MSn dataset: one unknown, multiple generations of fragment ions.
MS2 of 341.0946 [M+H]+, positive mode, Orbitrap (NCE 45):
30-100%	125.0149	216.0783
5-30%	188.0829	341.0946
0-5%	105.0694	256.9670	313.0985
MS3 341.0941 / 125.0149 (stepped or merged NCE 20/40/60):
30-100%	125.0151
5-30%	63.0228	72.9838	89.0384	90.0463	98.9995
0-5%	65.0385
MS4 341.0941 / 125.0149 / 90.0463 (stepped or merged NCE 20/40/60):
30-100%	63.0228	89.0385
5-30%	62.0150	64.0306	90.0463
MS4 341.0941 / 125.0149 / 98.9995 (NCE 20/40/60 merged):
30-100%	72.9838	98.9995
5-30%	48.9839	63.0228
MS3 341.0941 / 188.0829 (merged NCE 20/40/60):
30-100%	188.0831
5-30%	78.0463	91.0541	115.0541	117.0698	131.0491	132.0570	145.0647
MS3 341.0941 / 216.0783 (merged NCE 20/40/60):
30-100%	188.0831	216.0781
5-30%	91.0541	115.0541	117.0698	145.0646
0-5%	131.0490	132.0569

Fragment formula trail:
C20H18ClO3+, minus C13H12O3 gives C7H6Cl+, minus Cl gives C7H6+
C20H18ClO3+, minus C13H12O3 gives C7H6Cl+, minus C2H2 gives C5H4Cl+
C20H18ClO3+, minus C8H6ClO gives C12H12O2+
C20H18ClO3+, minus C7H6Cl gives C13H12O3+
- Give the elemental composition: C20H17ClO3
- Canonical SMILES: O=c1oc2cc(OCc3ccccc3Cl)ccc2c2c1CCCC2
